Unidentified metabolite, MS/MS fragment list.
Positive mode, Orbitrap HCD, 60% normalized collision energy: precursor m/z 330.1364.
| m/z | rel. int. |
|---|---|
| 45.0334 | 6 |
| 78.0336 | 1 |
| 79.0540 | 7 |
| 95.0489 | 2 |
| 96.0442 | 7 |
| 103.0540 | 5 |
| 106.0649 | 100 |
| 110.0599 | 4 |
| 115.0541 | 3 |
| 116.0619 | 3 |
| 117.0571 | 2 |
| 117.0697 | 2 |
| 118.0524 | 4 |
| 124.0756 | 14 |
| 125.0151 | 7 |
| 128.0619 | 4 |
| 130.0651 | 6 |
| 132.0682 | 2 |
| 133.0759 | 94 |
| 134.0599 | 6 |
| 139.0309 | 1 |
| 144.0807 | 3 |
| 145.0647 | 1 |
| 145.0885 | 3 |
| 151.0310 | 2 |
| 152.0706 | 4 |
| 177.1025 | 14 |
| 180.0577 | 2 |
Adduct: [M+H]+
Formula: C18H20ClN3O
Smiles: CCc1cccnc1C(=O)N1CCNCC1c1cccc(Cl)c1
